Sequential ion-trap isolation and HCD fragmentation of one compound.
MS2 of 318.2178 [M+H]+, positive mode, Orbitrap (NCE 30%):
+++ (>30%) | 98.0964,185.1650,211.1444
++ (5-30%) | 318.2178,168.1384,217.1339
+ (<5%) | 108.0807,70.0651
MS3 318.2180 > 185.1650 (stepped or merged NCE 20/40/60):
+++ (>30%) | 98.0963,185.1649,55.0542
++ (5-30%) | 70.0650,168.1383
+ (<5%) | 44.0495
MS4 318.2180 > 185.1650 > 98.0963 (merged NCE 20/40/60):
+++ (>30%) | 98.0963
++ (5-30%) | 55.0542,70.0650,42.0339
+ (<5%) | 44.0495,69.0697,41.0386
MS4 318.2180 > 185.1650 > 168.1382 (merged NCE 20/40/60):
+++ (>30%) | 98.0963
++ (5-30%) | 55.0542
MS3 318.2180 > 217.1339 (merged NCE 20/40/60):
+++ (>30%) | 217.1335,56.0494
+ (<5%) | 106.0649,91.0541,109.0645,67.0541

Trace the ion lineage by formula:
C18H28N3O2+ -(C8H7NO)-> C10H21N2O+ -(C4H9NO)-> C6H12N+
C18H28N3O2+ -(C8H7NO)-> C10H21N2O+ -(H3N)-> C10H18NO+
C18H28N3O2+ -(C5H11NO)-> C13H17N2O+
FORMULA: C18H27N3O2
SMILES: Cc1cccc(NC(=O)NC2CCN(CC3CCOC3)CC2)c1
